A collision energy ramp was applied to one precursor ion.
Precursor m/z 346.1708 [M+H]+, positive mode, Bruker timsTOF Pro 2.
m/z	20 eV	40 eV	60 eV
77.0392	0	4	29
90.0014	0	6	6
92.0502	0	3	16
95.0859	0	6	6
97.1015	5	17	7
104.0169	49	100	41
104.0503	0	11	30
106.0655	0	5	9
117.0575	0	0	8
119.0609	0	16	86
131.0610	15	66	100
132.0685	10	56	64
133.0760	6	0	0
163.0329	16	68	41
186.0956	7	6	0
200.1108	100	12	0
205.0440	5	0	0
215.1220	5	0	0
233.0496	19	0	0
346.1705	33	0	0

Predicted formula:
C17H23N5OS
Structure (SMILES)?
CC1CCC(NC(=O)CSCc2nnnn2-c2ccccc2)CC1
